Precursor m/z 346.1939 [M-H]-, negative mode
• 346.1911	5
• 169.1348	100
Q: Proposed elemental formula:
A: C19H26FN3O2
Q: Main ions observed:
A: 169.1348 C9H17N2O-
Q: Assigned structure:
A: CCCNC(=O)C1CCCN(C(=O)NC2CCc3cc(F)ccc32)C1
Q: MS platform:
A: Bruker timsTOF Pro 2
Q: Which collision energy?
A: 20 eV
Q: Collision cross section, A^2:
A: 183.3
